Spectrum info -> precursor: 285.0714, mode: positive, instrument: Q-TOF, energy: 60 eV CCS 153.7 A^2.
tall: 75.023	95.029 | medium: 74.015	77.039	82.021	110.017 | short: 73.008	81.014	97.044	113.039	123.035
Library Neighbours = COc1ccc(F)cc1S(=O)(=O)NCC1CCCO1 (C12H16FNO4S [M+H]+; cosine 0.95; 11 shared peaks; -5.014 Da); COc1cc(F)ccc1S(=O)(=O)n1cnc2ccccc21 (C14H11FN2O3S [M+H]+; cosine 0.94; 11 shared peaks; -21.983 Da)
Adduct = [M+H]+
Candidate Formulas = C9H14F2N2O4S (-0.4 ppm), C14H17ClO2S (+1.2 ppm), C12H13FN2O3S (+3.6 ppm), C11H15ClF2O4 (+5.0 ppm), C15H12N2O2S (+7.7 ppm); 49 CHNOPSFCl formulas within 10 ppm
Formula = C12H13FN2O3S
Smiles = COc1ccc(F)cc1S(=O)(=O)n1nc(C)cc1C
Name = 1-(5-fluoro-2-methoxybenzenesulfonyl)-3,5-dimethyl-1H-pyrazole
